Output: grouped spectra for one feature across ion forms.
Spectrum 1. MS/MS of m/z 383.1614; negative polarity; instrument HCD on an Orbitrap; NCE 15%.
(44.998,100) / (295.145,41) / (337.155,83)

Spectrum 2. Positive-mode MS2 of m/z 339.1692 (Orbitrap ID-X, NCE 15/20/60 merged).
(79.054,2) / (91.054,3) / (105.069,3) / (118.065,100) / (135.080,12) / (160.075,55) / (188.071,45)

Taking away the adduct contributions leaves 338.1632 from 383.1614 as [M+HCOO]-, 338.1619 from 339.1692 as [M+H]+.
FORMULA	C20H22N2O3
FRAGMENTS	from the [M+HCOO]- precursor, 337.155 C20H21N2O3-; 295.145 C18H19N2O2-
SMILES	COc1cc(C)cc(CNC(=O)C2Cc3ccccc3N2C(C)=O)c1
